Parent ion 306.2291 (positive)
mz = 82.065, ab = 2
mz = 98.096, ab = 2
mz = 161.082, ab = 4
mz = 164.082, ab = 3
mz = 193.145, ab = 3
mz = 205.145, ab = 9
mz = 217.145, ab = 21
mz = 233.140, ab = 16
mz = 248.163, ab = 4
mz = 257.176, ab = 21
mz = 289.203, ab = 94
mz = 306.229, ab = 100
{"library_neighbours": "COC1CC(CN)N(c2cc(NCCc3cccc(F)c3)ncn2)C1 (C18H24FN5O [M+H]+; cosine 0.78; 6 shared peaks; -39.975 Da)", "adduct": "[M+H]+", "neutral_mass": "305.2216", "formula": "C16H27N5O", "fragments": "289.203 C16H25N4O+, 257.176 C15H21N4+, 217.145 C12H17N4+", "neutral_losses": "H3N (ammonia) to 289.203", "name": "1-[(2S,4S)-4-methoxy-1-[6-(4-methylpiperidin-1-yl)pyrimidin-4-yl]pyrrolidin-2-yl]methanamine", "smiles": "COC1CC(CN)N(c2cc(N3CCC(C)CC3)ncn2)C1", "instrument": "Orbitrap ID-X", "collision_energy": "merged NCE 20/45/60"}
